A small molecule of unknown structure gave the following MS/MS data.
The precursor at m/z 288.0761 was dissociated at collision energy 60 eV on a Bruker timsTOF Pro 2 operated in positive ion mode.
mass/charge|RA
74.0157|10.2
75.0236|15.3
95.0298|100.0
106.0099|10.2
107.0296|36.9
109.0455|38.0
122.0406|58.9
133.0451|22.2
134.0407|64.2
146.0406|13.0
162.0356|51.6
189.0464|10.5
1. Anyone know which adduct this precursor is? [M+H]+
2. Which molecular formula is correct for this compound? C12H9F4N3O
3. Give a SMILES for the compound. O=C(NCC(F)(F)F)c1c[nH]nc1-c1ccc(F)cc1
4. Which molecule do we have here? 3-(4-fluorophenyl)-N-(2,2,2-trifluoroethyl)-1H-pyrazole-4-carboxamide
